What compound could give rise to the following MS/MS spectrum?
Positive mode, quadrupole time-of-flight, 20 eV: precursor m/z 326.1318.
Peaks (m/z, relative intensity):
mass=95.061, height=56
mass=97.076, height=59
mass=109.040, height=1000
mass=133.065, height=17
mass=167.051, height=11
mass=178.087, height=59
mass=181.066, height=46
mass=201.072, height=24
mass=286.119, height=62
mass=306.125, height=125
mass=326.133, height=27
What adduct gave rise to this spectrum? [M+H]+
Top-ranked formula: C15H17F2N3O3
Molecular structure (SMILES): COc1cc(CCNC(=O)c2cnn(C)c2)ccc1OC(F)F
